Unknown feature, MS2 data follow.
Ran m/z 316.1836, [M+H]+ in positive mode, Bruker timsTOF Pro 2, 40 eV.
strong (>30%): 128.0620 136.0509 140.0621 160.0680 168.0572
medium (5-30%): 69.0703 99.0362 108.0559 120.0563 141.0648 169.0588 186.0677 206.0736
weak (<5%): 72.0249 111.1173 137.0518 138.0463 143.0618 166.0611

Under [M+H]+, neutral M equals 316.1836 - 1.0073 = 315.1763 Da.
Candidates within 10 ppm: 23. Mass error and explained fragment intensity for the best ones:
C16H27FNO2P -0.1 ppm, 98%
C15H23F2N3O2 +1.6 ppm, 100%
C18H22FN3O +5.2 ppm, 97%
m/z 166.0611 -> C7H8N3O2+ (from C15H23F2N3O2); no match within C16H27FNO2P.
The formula C15H23F2N3O2 best accounts for the observed fragments, at +1.6 ppm and RDBE 5.
Major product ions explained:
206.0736 C7H10F2N3O2+, loss of C8H14
186.0677 C7H9FN3O2+, loss of C8H15F
168.0572 C7H7FN3O+, loss of C8H17FO
160.0680 C6H8F2N3+, loss of C9H16O2
140.0621 C6H7FN3+, loss of C9H17FO2
136.0509 C6H6N3O+, loss of C9H18F2O
128.0620 C5H7FN3+, loss of C10H17FO2
108.0559 C5H6N3+, loss of C10H18F2O2
69.0703 C5H9+, loss of C10H15F2N3O2
Substructure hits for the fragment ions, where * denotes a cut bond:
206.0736 *OCC(=O)Nc1c(C(F)F)n[nH]c1C
136.0509 *CC(=O)Nc1c(*)n[nH]c1C
69.0703 *CCC(*)CC
Candidate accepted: c1(C(F)F)n[nH]c(C)c1NC(=O)COC1CCCCC1CC, C15H23F2N3O2.
